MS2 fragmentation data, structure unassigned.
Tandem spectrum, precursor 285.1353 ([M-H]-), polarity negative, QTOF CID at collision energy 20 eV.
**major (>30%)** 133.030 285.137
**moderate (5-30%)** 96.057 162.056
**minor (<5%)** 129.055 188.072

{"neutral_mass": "286.1430", "fragments": "188.072 C11H10NO2-; 162.056 C9H8NO2-; 133.030 C8H5O2-; 96.057 C4H6N3-", "formula": "C15H18N4O2", "smiles": "C1C(n2nc(C)nc2C)CN1C(=O)Cc1ccccc1O"}
